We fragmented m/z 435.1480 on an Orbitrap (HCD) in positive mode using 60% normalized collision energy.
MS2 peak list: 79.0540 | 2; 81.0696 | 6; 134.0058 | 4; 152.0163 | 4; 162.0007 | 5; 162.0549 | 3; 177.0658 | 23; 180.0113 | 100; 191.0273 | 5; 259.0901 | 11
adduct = [M+H]+
formula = C23H22N4O3S
smiles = COc1ccc2c(=O)n(CC3CCN(C(=O)c4nc5ccccc5s4)CC3)cnc2c1
